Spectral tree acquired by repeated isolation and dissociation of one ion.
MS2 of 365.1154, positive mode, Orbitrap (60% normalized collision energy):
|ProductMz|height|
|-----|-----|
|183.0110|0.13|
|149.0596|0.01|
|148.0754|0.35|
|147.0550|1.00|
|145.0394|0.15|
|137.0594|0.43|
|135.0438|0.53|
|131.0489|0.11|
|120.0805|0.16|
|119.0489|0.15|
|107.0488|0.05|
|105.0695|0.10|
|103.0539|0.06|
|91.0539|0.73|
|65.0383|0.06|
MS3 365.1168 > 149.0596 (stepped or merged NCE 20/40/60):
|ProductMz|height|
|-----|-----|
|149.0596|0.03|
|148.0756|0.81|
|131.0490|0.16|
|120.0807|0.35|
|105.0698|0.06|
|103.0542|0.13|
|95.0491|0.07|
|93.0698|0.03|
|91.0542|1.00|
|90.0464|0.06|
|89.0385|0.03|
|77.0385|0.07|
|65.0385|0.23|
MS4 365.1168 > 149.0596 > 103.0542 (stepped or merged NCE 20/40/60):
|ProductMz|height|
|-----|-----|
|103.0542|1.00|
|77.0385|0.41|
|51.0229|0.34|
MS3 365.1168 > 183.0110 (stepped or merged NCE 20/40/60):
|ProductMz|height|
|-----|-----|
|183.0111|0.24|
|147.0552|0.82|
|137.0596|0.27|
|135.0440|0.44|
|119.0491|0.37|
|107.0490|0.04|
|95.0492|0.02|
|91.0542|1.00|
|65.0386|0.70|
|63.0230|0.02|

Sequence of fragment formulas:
C17H21N2O5S+ -(C8H12N2O3S)-> C9H9O2+ -(CH2O2)-> C8H7+
C17H21N2O5S+ -(C9H14N2O2)-> C8H7O3S+
Adduct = [M+NH4]+
Formula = C17H17NO5S
Smiles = O=C(O)c1cccc(CCNS(=O)(=O)c2ccc3c(c2)CCO3)c1
